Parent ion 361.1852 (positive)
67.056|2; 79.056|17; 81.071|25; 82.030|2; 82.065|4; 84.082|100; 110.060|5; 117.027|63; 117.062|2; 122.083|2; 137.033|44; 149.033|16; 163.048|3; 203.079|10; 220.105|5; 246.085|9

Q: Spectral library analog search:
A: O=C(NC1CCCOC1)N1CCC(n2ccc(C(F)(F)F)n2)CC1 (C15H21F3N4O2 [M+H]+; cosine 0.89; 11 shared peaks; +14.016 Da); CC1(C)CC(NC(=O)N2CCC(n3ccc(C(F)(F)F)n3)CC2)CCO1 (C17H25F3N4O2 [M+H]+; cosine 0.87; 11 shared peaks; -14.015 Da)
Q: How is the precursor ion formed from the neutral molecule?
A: [M+H]+
Q: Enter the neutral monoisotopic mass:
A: 360.1773
Q: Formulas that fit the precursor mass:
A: C16H23F3N4O2 (+1.7 ppm), C12H30FN4O3PS (+5.3 ppm), C17H32Cl2F2O (-5.3 ppm), C12H30Cl2N6O2 (-7.8 ppm); 64 CHNOPSFCl formulas within 10 ppm
Q: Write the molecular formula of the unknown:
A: C16H23F3N4O2
Q: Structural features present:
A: urea, piperidine, pyrazole, trifluoromethyl
Q: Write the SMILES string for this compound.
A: O=C(NC1CCCOCC1)N1CCC(n2ccc(C(F)(F)F)n2)CC1
Q: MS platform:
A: Bruker timsTOF Pro 2
Q: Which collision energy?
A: 60 eV
Q: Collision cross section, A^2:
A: 176.4
